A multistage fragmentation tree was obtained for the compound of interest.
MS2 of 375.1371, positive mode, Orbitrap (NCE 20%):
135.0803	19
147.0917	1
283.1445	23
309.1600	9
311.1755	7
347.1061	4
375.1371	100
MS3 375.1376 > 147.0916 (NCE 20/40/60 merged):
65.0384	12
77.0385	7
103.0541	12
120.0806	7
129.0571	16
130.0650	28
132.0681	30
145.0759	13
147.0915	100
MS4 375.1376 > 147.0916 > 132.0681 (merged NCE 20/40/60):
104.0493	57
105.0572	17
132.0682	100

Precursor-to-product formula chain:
C19H23N2O4S+ -(C10H12O4S)-> C9H11N2+ -(CH3)-> C8H8N2+
ADDUCT	[M+H]+
FORMULA	C19H22N2O4S
SMILES	CCOc1ccc(CC(=O)Nc2ccc(N3CCCS3(=O)=O)cc2)cc1
